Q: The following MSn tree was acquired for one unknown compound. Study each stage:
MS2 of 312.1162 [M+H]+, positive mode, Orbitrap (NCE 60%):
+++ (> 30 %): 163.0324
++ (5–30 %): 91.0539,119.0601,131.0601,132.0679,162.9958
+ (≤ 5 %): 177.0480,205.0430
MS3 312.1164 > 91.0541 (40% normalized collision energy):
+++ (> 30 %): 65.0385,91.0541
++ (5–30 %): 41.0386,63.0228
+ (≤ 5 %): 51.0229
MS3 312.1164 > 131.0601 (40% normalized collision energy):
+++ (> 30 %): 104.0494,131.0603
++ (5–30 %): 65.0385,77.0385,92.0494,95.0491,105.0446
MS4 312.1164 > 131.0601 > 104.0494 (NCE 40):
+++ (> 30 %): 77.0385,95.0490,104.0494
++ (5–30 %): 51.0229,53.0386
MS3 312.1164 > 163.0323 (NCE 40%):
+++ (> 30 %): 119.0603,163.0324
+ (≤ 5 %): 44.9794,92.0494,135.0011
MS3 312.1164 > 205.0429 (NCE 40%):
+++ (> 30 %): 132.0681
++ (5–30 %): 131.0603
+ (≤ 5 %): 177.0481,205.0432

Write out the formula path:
C17H18N3OS+ -(C10H11N3OS)-> C7H7+
C17H18N3OS+ -(C9H11NOS)-> C8H7N2+ -(CHN)-> C7H6N+
C17H18N3OS+ -(C9H11NO)-> C8H7N2S+
C17H18N3OS+ -(C7H9N)-> C10H9N2OS+
Question: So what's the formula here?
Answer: C17H17N3OS
Question: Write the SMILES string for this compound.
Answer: O=C(CSCc1nc2ccccc2[nH]1)NCc1ccccc1
